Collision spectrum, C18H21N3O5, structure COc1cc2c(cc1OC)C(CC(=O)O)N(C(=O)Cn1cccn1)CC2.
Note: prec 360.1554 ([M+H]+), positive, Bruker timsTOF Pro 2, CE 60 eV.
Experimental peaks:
strong (>30%): 81.0454 117.0705 145.0652 159.0789 160.0867 161.0601 176.0770 192.1026
